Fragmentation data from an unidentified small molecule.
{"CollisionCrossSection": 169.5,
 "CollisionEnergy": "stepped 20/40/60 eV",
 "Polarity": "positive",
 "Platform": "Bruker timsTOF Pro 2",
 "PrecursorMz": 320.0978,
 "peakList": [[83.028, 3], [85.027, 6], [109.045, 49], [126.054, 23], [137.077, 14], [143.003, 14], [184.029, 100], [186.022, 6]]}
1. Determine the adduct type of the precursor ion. [M+H]+
2. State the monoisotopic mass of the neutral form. 319.0903
3. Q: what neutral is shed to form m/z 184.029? C9H9F
4. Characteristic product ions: 109.045 = fluorobenzyl
5. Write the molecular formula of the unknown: C14H14FN5OS
6. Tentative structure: CCC(Sc1nnc2nc(O)c(C)nn12)c1ccc(F)cc1
7. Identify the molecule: 3-{[1-(4-fluorophenyl)propyl]sulfanyl}-6-methyl-[1,2,4]triazolo[4,3-b][1,2,4]triazin-7-ol
